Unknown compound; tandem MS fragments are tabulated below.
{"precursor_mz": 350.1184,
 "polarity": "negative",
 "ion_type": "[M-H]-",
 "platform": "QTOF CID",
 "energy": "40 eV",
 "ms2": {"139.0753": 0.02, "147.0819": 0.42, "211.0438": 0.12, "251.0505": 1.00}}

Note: [M-H]- assumed; M = 350.1184 + 1.0073 = 351.1257 Da.
Accurate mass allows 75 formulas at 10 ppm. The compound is C16H21N3O4S (+1.1 ppm, 8 rings plus double bonds).
Sub-formulas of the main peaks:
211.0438 C10H11O3S-, loss of C6H9N3O
147.0819 C10H11O-, loss of C6H9N3O3S
Substructure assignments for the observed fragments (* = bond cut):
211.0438 *S(=O)(=O)c1cccc2c1OC(C)(C)C2
147.0819 *c1cccc2c1OC(C)(C)C2
It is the C16H21N3O4S compound drawn as CC(C)Cc1nnc(NS(=O)(=O)c2cccc3c2OC(C)(C)C3)o1.
